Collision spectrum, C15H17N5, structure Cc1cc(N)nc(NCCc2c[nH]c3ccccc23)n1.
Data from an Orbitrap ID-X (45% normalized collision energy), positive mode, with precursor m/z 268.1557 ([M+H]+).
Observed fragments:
(117.0696, 3.5)|(125.0819, 100.0) <C5H9N4+>|(137.0819, 21.6) <C6H9N4+>|(144.0805, 96.2) <C10H10N+>|(268.1561, 4.6) <C15H18N5+>
